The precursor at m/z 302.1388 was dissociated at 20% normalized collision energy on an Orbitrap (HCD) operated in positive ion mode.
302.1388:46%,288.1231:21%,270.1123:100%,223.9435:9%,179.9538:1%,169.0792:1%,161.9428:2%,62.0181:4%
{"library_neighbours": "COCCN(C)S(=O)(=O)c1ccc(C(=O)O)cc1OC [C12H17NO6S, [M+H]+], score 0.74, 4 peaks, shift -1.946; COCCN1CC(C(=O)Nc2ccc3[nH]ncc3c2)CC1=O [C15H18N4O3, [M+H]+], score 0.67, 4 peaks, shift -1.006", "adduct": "[M+H]+", "candidate_formulas": "C17H19NO4 (+0.4 ppm), C10H25ClN3O3P (-2.3 ppm), C12H20ClN5O2 (+3.2 ppm), C10H16F5N5 (-3.5 ppm), C18H20FNS (+4.9 ppm); 16 CHNOPSFCl formulas within 5 ppm", "formula": "C17H19NO4", "precursor_ion": "C17H20NO4+", "neutral_losses": "CH4O (methanol) to 270.1123", "smiles": "COC(=O)c1c(O)cc(C(C)(C)C)n(-c2ccccc2)c1=O", "name": "methyl 6-tert-butyl-4-hydroxy-2-oxo-1-phenyl-1,2-dihydro-3-pyridinecarboxylate"}
